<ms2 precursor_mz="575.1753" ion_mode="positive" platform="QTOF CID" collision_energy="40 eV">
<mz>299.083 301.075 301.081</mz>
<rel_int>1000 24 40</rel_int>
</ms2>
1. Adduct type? [2M+Na]+
2. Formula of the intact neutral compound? C14H16N2O2S
3. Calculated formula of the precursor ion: C28H32N4NaO4S2+
4. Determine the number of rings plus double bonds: 8
